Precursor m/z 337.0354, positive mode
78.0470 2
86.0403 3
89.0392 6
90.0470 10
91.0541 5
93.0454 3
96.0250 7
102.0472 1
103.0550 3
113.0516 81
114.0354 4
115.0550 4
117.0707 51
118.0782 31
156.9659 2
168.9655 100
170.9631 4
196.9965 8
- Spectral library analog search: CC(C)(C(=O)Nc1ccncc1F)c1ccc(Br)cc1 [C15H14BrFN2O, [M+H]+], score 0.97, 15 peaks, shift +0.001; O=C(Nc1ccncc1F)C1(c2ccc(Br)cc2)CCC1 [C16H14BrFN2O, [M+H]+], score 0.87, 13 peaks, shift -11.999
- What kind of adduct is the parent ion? [M+H]+
- Mass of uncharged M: 336.0274
- Identify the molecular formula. C15H14BrFN2O
- SMILES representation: CC(C)(C(=O)Nc1ccncc1F)c1cccc(Br)c1
- Instrument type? Bruker timsTOF Pro 2
- Energy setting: 60 eV
- Collision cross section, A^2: 172.2
